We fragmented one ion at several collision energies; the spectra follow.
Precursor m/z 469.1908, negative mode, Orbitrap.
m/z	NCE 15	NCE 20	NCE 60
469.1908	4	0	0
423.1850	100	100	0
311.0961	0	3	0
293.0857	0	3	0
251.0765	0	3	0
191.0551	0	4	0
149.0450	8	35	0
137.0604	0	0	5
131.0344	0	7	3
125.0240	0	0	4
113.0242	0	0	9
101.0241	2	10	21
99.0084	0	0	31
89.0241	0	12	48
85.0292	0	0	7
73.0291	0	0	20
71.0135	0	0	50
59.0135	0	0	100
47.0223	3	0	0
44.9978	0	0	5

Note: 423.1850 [C18H31O11-] is the top peak at low CE, replaced by 59.0135 [C2H3O2-] once the energy is high.
adduct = [M+HCOO]-
formula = C18H32O11
class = Fatty Acyls / Fatty acyl glycosides
smiles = CC(=CCOC1OC(COC2OCC(O)(CO)C2O)C(O)C(O)C1O)C(C)(C)O
